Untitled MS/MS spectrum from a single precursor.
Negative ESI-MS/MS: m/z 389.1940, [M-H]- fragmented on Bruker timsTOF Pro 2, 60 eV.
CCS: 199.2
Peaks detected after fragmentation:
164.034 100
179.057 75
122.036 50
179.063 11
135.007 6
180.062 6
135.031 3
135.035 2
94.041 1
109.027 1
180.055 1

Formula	C18H26N6O4
Smiles	O=c1n(C)c(=O)c2c(ncn2CCCC(=O)NC(C)C(=O)N2CCCC2)n1C
